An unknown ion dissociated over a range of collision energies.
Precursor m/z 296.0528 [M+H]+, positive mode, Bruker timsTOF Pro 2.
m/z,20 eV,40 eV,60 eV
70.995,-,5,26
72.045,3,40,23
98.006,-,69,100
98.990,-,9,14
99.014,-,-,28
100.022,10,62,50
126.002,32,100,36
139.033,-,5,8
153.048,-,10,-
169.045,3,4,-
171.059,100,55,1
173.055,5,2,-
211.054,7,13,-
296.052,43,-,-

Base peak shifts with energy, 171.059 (C7H11N2OS+) first, then 98.006 (C4H4NS+) at the top of the ramp.
FRAGMENTS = 211.054 C9H11N2O2S+; 171.059 C7H11N2OS+; 153.048 C7H9N2S+; 126.002 C5H4NOS+; 100.022 C4H6NS+; 99.014 C4H5NS+; 98.990 C4H3OS+; 98.006 C4H4NS+
FORMULA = C12H13N3O2S2
SMILES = O=C(Cc1cncs1)N1CCOC(c2nccs2)C1
